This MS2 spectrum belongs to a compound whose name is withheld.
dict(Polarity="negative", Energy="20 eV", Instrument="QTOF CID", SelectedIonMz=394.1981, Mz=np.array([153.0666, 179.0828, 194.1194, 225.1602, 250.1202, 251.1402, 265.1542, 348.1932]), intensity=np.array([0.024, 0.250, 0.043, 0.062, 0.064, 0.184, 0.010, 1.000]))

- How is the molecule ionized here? [M+HCOO]-
- Monoisotopic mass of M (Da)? 349.2002
- Any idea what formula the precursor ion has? C19H28N3O6-
- Key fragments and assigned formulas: 348.1932 C18H26N3O4-, 251.1402 C13H19N2O3-, 250.1202 C12H16N3O3-, 225.1602 C12H21N2O2-, 179.0828 C9H11N2O2-
- m/z 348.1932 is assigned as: C18H26N3O4-
- Which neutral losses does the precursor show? CH2O2 (formic acid from the adduct) to 348.1932
- What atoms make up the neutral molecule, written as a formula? C18H27N3O4
- Note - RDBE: 7
- Please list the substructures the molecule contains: amide, lactam, piperazine, furan
- Annotated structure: Cc1ccc(N2CCN(C(=O)C(C)NC(=O)CC(C)(C)C)CC2=O)o1
